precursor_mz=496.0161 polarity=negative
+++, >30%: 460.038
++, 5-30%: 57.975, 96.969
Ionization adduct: [M+Cl]-. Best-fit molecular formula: C18H15N5O6S2. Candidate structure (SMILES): COc1nccnc1NS(=O)(=O)c1ccc(NC(=O)C=Cc2ccc([N+](=O)[O-])s2)cc1. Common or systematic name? Necrosulfonamide. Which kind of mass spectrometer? Orbitrap ID-X. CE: NCE 20.
